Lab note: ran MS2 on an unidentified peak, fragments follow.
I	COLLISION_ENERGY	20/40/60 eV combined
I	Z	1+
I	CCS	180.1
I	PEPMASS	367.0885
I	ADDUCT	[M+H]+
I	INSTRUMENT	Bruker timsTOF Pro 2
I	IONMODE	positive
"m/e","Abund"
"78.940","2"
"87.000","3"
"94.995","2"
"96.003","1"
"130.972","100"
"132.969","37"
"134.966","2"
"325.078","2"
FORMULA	C17H19ClN2O3S
RDBE	9
GROUPS	amide; benzene ring; thiophene; aryl chloride
NAME	N-[(5-chlorothiophen-2-yl)methyl]-2-(2-acetamidophenoxy)-N-ethylacetamide
SMILES	C(c1ccc(Cl)s1)N(CC)C(=O)COc1ccccc1NC(C)=O
